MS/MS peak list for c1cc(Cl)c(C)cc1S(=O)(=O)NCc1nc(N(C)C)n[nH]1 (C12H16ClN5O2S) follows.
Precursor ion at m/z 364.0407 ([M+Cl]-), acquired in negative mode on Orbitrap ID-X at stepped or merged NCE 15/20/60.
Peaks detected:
moz <- c(79.9808, 140.0271, 203.9887, 328.0635)
I <- c(5, 35, 98, 100)
